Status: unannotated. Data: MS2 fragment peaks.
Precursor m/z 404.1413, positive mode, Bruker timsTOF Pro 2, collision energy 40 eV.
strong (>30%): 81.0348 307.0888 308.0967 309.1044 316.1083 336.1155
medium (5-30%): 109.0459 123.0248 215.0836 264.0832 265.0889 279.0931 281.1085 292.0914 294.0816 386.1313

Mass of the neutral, [M+H]+ basis: 404.1413 - 1.0073 = 403.1340 Da
147 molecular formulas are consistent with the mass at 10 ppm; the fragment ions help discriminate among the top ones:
C10H17F4N9O4 +0.2 ppm, 100%
C16H18FN9OS +0.3 ppm, 100%
C23H18FN3O3 +2.0 ppm, 100%
NOTE: C23H18FN3O3 and C10H17F4N9O4 tie on coverage -> reporting C23H18FN3O3 (+2.0 ppm, RDBE 16)
Given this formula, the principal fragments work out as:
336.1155 C19H15FN3O2+, loss of C4H4O
316.1083 C19H14N3O2+, loss of C4H5FO
309.1044 C18H14FN2O2+, loss of C5H5NO
308.0967 C18H13FN2O2+, loss of C5H6NO
307.0888 C18H12FN2O2+, loss of C5H7NO
279.0931 C17H12FN2O+, loss of C6H7NO2
109.0459 C7H6F+, loss of C16H13N3O3; fluorobenzyl
Fragment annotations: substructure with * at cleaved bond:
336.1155 *CN1C(=O)c2[nH]nc(-c3cc(C)ccc3O)c2C1c1ccccc1F
316.1083 *CN1C(=O)c2[nH]nc(-c3cc(C)ccc3O)c2C1c1ccccc1*
309.1044 *C(=O)c1[nH]nc(-c2cc(C)ccc2O)c1C(*)c1ccccc1F
308.0967 *C(=O)c1[nH]nc(-c2cc(C)ccc2O)c1C(*)c1ccccc1F
The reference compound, O=C1c2[nH]nc(-c3cc(C)ccc3O)c2C(c2ccccc2F)N1Cc1ccco1, has the formula C23H18FN3O3.
Why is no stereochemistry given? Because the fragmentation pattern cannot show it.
